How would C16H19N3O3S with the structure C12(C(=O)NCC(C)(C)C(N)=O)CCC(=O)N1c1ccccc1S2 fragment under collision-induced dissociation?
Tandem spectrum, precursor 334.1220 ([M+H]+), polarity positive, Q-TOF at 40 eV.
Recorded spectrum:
- faint, ≤ 5 %: 100.076 [C5H10NO+]; 192.029
- moderate, 5–30 %: 148.023 [C8H6NS+]; 162.038 [C9H8NS+]
- intense, > 30 %: 190.033 [C10H8NOS+]
CCS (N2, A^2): 174.5
